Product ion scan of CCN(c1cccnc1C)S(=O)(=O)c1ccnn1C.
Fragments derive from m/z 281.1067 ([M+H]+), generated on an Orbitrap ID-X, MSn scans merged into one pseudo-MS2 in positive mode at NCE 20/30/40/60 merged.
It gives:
53.039 (5), 80.049 (6, C5H6N+), 92.049 (5, C6H6N+), 93.057 (23, C6H7N+), 94.065 (15, C6H8N+), 104.049 (4, C7H6N+), 108.068 (8, C6H8N2+), 118.065 (4, C8H8N+), 121.076 (100, C7H9N2+), 135.092 (13, C8H11N2+), 136.099 (43, C8H12N2+), 281.107 (56, C12H17N4O2S+)
